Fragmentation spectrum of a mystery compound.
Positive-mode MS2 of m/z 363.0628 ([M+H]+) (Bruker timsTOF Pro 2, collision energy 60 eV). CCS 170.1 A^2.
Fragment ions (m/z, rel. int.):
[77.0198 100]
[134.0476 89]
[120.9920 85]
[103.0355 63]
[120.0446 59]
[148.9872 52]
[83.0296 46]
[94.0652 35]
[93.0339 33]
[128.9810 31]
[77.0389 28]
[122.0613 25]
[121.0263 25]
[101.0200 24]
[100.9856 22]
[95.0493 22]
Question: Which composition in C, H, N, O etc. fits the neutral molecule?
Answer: C14H13F3N2O4S
Question: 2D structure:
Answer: COc1ccccc1-c1noc(C2CS(=O)(=O)CC2C(F)(F)F)n1
